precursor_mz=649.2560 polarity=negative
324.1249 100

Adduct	[2M-H]-
Formula	C19H19NO4
Fragments	324.1249 C19H18NO4-
Rdbe	11
Instrument	Bruker timsTOF Pro 2
Collision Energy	20 eV
Ccs	240.5
